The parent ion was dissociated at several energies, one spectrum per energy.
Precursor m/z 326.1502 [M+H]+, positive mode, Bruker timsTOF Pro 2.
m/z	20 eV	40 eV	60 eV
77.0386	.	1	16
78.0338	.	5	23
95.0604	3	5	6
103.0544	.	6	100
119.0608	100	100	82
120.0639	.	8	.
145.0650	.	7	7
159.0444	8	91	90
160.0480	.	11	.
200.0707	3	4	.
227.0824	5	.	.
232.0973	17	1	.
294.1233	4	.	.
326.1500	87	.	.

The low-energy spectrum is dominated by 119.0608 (C7H7N2+), the high-energy spectrum by 103.0544 (C8H7+).
Write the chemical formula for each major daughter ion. 232.0973 C13H14NO3+, 159.0444 C10H7O2+, 119.0608 C7H7N2+, 103.0544 C8H7+, 78.0338 C5H4N+, 77.0386 C6H5+. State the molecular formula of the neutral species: C18H19N3O3. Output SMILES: COC1CC(c2ncc[nH]2)N(C(=O)c2cc3cccc(C)c3o2)C1.
